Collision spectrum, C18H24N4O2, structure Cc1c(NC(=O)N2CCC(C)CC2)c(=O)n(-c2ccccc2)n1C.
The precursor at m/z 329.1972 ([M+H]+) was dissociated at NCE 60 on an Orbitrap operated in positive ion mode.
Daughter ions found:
55.0539 16 <C4H7+> / 56.0491 100 <C3H6N+> / 83.0599 15 <C4H7N2+> / 83.0851 6 <C6H11+> / 100.1116 17 <C6H14N+> / 104.0490 6 / 111.0548 8 <C5H7N2O+> / 132.0441 18 / 145.0757 5 <C9H9N2+> / 159.0913 6 <C10H11N2+> / 202.0974 6 <C11H12N3O+> / 230.0926 22 <C12H12N3O2+>
